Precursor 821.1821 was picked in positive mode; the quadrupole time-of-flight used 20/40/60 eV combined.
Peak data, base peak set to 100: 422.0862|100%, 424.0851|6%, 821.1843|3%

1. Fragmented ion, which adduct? [2M+Na]+
2. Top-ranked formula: C18H17ClF3N3O2
